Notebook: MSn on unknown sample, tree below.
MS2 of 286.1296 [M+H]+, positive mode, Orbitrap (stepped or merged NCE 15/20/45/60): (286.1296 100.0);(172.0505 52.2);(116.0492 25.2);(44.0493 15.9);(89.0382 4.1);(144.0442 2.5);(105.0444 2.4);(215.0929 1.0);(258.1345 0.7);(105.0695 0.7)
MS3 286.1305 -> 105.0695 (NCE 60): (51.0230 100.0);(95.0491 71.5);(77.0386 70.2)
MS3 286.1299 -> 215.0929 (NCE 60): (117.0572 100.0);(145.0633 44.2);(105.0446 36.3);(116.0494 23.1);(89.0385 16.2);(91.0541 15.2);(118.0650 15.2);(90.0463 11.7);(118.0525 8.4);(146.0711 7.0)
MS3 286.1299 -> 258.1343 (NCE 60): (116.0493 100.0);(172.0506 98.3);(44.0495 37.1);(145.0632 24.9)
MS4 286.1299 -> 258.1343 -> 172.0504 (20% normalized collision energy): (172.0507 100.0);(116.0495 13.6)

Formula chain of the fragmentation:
C14H16N5O2+ -(C3H5NO)-> C11H11N4O+
C14H16N5O2+ -(CO)-> C13H16N5O+ -(C4H10N2)-> C9H6N3O+
Question: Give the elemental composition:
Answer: C14H15N5O2
Question: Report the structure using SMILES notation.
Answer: O=C1CN(C(=O)c2cn[nH]c2-c2ccncc2)CCCN1
Question: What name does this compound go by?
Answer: 4-[3-(pyridin-4-yl)-1H-pyrazole-4-carbonyl]-1,4-diazepan-2-one
